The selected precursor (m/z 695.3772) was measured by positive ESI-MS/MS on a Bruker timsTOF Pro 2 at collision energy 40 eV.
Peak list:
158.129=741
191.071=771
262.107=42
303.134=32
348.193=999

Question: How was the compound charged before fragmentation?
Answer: [2M+H]+
Question: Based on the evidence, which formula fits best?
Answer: C18H25N3O4
Question: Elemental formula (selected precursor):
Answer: C36H51N6O8+
Question: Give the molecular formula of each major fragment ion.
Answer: 348.193 C18H26N3O4+; 191.071 C11H11O3+; 158.129 C7H16N3O+
Question: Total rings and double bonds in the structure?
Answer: 8
Question: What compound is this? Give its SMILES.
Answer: C1c2ccc(C(=O)N3CCN(C(=O)N(C)C)CC3)c(O)c2OC1(C)C
